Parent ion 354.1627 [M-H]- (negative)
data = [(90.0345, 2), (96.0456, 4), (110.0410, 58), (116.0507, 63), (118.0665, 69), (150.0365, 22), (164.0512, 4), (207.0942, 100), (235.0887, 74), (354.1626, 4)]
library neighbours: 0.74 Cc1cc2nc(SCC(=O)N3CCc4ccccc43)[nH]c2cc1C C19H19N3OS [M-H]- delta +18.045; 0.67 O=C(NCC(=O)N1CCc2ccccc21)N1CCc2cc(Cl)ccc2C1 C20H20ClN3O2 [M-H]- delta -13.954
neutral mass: 355.1696
candidate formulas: C20H22FN3O2 (+1.0 ppm), C17H23F2N3O3 (-2.2 ppm), C10H26N7O5P (-9.4 ppm), C18H30NO2PS (-9.9 ppm); 47 CHNOPSFCl formulas within 10 ppm
formula: C20H22FN3O2
fragments: 235.0887 C12H12FN2O2-; 207.0942 C11H12FN2O-; 164.0512 C9H7FNO-; 150.0365 C8H5FNO-; 118.0665 C8H8N-; 116.0507 C8H6N-; 110.0410 C6H5FN-; 96.0456 C5H6NO-
groups: amide; tertiary amine; benzene ring; aryl fluoride
smiles: CC(C(=O)N1CCc2ccccc21)N(C)CC(=O)Nc1cccc(F)c1
instrument: Bruker timsTOF Pro 2
collision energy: 20/40/60 eV combined
ccs: 187.3
